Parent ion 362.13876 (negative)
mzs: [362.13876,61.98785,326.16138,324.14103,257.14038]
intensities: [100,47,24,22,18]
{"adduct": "[M+Cl]-", "neutral_mass": "327.1695", "formula": "C17H21N5O2", "rdbe": "10", "smiles": "n1(-c2cccc(CNC(=O)C3CCCCN3C(C)=O)c2)cncn1", "instrument": "Orbitrap ID-X", "collision_energy": "stepped or merged NCE 15/20/60"}
